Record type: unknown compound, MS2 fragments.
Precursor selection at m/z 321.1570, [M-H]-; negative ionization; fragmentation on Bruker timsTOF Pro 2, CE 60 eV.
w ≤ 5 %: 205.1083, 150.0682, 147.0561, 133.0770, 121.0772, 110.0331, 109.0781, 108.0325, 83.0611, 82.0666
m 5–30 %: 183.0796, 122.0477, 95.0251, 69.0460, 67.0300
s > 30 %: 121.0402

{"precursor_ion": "C15H21N4O4-", "formula": "C15H22N4O4", "rdbe": "7", "groups": "carboxylic acid, tertiary amine, piperazine", "smiles": "O=C(O)C1(N2CCN(Cc3nc(C4CC4)no3)CC2)CCOC1"}
